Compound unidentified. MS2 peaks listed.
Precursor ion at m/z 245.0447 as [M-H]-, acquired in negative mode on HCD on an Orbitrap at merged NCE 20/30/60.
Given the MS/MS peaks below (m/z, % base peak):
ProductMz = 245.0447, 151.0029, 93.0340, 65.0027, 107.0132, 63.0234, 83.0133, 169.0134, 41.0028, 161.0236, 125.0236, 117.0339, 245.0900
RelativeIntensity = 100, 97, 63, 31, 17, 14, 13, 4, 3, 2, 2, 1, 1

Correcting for [M-H]-, the parent compound comes out at 245.0447 + 1.0073 = 246.0520 Da.
11 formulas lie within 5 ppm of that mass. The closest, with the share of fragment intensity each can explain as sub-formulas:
C8H11ClN4O3 0.0 ppm, 98%
C7H11N4O4P +0.8 ppm, 98%
C11H12F2O2S -2.6 ppm, 100%
C13H10O5 -3.4 ppm, 100%
C5H12ClFN4O4 -4.6 ppm, 77%
Candidate C13H10O5 preferred (-3.4 ppm, RDBE 9); candidates such as C11H12F2O2S achieve the same coverage only with more heteroatom kinds.
Observed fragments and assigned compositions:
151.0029 C7H3O4-, loss of C6H6O
107.0132 C6H3O2-, loss of C7H6O3
93.0340 C6H5O-, loss of C7H4O4
63.0234 C5H3-, loss of C8H6O5
NP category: Polyketides; Phloroglucinols; Acyl phloroglucinols
It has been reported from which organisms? Iris potaninii, Iris domestica
The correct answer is iriflophenone, C13H10O5, SMILES c1cc(C(=O)c2c(O)cc(O)cc2O)ccc1O.
